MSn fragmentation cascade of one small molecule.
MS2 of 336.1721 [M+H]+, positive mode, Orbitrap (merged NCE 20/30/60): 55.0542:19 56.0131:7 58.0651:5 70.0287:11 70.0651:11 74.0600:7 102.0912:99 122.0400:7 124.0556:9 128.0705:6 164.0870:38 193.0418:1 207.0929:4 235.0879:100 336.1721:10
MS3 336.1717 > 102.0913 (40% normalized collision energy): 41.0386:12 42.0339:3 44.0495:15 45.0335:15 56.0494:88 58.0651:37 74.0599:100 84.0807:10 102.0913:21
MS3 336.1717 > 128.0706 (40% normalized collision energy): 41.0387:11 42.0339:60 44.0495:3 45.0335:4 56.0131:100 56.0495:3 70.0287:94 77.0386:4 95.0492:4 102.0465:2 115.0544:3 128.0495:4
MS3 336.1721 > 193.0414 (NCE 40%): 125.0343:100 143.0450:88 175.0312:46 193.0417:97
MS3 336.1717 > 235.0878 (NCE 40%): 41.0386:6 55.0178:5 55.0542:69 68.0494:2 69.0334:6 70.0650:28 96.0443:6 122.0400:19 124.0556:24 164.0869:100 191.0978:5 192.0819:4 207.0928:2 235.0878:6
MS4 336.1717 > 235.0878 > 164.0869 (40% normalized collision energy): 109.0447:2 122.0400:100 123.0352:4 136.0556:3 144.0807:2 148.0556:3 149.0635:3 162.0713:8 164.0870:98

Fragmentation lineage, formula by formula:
C17H23FN3O3+ -(C12H11FN2O2)-> C5H12NO+
C17H23FN3O3+ -(C11H13FN2O)-> C6H10NO2+
C17H23FN3O3+ -(C8H17NO)-> C9H6FN2O2+
C17H23FN3O3+ -(C5H11NO)-> C12H12FN2O2+ -(C2HNO2)-> C10H11FN+
Question: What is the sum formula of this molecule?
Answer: C17H22FN3O3
Question: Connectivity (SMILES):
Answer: N1(c2ccccc2F)CCCC(NC(=O)N2CCCOCC2)C1=O
